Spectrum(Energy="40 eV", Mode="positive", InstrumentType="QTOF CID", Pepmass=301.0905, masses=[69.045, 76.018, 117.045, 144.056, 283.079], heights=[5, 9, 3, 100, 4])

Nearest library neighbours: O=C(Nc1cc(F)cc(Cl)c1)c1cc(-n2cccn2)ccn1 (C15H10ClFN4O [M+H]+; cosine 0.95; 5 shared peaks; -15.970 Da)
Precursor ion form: [M+H]+
Suggest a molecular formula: C15H10F2N4O
What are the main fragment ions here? 283.079 C15H9F2N4+, 144.056 C8H6N3+, 76.018 C5H2N+, 69.045 C3H5N2+
Losses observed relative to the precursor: H2O (water) to 283.079
Candidate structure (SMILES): O=C(Nc1ccc(F)cc1F)c1cc(-n2cccn2)ccn1
